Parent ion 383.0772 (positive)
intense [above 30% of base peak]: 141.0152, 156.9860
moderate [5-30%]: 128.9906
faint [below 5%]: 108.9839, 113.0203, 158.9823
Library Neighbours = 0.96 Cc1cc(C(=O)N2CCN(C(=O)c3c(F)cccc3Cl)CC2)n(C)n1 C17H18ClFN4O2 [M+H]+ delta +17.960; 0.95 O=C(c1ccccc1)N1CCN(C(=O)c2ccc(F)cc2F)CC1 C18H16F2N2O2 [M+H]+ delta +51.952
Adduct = [M+H]+
Candidate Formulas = C18H14ClF3N2O2 (+0.9 ppm), C10H21ClF2N4O3S2 (-3.3 ppm), C10H18N6O6S2 (-7.9 ppm); 195 CHNOPSFCl formulas within 10 ppm
Formula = C18H14ClF3N2O2
Precursor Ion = C18H15ClF3N2O2+
Fragments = 141.0152 C7H3F2O+
Groups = amide, benzene ring, piperazine, aryl fluoride, aryl chloride
Name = 1-(2-chloro-3-fluorobenzoyl)-4-(2,6-difluorobenzoyl)piperazine
Smiles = O=C(c1cccc(F)c1Cl)N1CCN(C(=O)c2c(F)cccc2F)CC1
Instrument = Bruker timsTOF Pro 2
Collision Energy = 40 eV
Ccs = 183.9
